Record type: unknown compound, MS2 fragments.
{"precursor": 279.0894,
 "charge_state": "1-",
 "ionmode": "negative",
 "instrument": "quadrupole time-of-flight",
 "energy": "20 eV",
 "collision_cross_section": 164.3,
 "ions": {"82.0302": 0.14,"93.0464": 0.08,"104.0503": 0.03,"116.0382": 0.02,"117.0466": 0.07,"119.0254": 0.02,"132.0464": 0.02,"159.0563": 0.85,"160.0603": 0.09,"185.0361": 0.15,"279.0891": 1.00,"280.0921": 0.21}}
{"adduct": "[M-H]-", "formula": "C15H12N4O2", "smiles": "Cc1onc(-c2ccncc2)c1C(=O)Nc1ccncc1", "name": "5-methyl-N,3-bis(pyridin-4-yl)-1,2-oxazole-4-carboxamide"}
